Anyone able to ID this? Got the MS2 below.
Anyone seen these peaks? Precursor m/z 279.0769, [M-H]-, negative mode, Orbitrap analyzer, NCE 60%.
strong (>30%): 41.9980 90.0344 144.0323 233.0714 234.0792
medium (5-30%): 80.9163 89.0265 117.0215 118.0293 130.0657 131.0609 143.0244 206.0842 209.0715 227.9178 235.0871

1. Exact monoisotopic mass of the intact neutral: 280.0848
2. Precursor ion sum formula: C16H11N2O3-
3. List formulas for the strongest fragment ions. 234.0792 C15H10N2O-, 233.0714 C15H9N2O-, 144.0323 C8H4N2O-
4. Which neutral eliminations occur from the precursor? CH2O2 (formic acid (or H2O + CO)) to 233.0714
5. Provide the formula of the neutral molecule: C16H12N2O3
6. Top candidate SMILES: Cc1ccc(-c2noc(-c3ccc(C(=O)O)cc3)n2)cc1
